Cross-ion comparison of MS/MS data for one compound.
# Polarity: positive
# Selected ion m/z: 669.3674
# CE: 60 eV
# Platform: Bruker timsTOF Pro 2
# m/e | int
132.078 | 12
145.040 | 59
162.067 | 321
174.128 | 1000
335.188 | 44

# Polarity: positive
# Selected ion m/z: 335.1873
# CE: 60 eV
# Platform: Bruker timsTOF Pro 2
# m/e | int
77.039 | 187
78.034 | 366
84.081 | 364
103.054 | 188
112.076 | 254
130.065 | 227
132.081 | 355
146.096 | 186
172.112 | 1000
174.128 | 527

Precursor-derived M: 334.1801 from 669.3674 as [2M+H]+; 334.1800 from 335.1873 as [M+H]+.
Formula	C20H22N4O
Fragments	from the [M+H]+ precursor, 174.128 C12H16N+, 172.112 C12H14N+, 132.081 C9H10N+, 130.065 C9H8N+, 103.054 C8H7+
Smiles	CC(Nc1cc(=O)n2ccccc2n1)c1cccc(N2CCCC2)c1
